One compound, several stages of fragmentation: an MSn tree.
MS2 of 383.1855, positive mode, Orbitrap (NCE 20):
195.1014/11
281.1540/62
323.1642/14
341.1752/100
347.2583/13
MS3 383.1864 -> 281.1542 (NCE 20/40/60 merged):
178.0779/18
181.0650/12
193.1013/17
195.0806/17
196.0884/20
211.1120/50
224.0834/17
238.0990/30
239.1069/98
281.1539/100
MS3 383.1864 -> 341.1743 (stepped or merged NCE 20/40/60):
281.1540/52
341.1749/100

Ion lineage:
C23H27O5+ -(C4H6O3)-> C19H21O2+
C23H27O5+ -(C2H2O)-> C21H25O4+
- Precursor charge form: [M+H-2H2O]+
- What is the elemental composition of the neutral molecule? C23H30O7
- Which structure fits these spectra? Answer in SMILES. COC(=O)C1(C)CCC(=O)C2(C)c3c(O)cc(C(C)C)cc3C(O)C(OC(C)=O)C12
